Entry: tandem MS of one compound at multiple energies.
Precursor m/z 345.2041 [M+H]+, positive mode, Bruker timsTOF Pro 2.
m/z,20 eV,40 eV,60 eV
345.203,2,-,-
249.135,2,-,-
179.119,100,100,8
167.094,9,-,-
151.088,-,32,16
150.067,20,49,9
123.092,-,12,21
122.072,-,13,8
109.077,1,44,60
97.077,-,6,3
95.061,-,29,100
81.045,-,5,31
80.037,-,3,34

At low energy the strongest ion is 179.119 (C10H15N2O+), but at high energy 95.061 (C5H7N2+) outgrows it.
1. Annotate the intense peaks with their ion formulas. 179.119 C10H15N2O+; 151.088 C8H11N2O+; 150.067 C7H8N3O+; 123.092 C7H11N2+; 122.072 C6H8N3+; 109.077 C6H9N2+; 95.061 C5H7N2+; 81.045 C4H5N2+
2. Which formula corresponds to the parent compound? C17H24N6O2
3. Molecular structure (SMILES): CCn1cc(C2OCCCC2NC(=O)c2cnc(N(C)C)cn2)cn1
